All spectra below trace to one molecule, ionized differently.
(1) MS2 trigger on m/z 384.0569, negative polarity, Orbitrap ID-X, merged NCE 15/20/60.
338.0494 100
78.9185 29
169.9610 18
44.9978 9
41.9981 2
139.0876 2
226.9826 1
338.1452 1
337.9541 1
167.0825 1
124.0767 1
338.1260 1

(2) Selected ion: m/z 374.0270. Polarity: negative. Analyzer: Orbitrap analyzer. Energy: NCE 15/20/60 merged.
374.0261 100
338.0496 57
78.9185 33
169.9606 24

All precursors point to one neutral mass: 339.0587 from 384.0569 as [M+HCOO]-; 339.0576 from 374.0270 as [M+Cl]-.
{"formula": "C14H18BrN3O2", "fragments": "from the [M+Cl]- precursor, 338.0496 C14H17BrN3O2-, 169.9606 C6H5BrN-, 78.9185 Br-", "smiles": "NC(=O)C1CCN(CC(=O)Nc2ccc(Br)cc2)CC1"}
